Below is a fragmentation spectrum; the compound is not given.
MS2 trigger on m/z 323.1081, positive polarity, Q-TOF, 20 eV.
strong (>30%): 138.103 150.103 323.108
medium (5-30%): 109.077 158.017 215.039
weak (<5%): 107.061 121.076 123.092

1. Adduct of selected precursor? [M+H]+
2. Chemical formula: C15H16ClFN4O
3. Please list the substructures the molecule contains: amide; tertiary amine; benzene ring; pyrazole; aryl fluoride; aryl chloride
4. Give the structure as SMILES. CC1CN(CC(=O)Nc2ccc(Cl)c(F)c2)Cc2c[nH]nc21
